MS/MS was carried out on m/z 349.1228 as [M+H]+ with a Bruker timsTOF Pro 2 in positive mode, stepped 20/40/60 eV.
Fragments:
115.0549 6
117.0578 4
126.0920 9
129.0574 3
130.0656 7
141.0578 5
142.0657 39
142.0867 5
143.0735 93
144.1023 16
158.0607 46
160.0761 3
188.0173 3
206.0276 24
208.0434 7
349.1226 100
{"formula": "C17H20N2O4S", "smiles": "CCC1C(C(=O)O)CCN1S(=O)(=O)c1c(C)ccc2ncccc12", "name": "2-ethyl-1-[(6-methylquinolin-5-yl)sulfonyl]pyrrolidine-3-carboxylic acid"}
